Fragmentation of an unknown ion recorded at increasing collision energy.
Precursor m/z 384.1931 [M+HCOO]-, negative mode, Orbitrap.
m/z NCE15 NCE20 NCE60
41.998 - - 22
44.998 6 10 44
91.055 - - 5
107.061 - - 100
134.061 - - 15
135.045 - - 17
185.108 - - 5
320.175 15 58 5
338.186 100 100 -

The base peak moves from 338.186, C20H24N3O2-, at the lowest energy to 107.061, C6H7N2-, at the highest.
What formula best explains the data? C20H25N3O2. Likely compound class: Benzenoids > Benzene and substituted derivatives > Anilides. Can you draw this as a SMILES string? c1(N)ccccc1NC(=O)CCCCCNC(=O)c1ccc(C)cc1.
